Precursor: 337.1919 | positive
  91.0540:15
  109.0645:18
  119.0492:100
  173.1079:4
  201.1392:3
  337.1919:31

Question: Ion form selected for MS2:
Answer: [M+H]+
Question: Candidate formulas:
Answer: C19H29O3P (-2.4 ppm), C21H24N2O2 (+2.5 ppm), C11H25FN8OS (-2.9 ppm), C13H28N4O4S (+4.5 ppm), C13H29ClN6S (-5.0 ppm); 17 CHNOPSFCl formulas within 5 ppm
Question: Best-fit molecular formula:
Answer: C21H24N2O2
Question: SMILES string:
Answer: Cc1cccc(C(=O)N2CCCN(C(=O)c3cccc(C)c3)CC2)c1
Question: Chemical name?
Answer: 1,4-Bis(3-methylbenzoyl)-1,4-diazepane
Question: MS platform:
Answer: Orbitrap ID-X
Question: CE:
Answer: NCE 20/30/60 merged
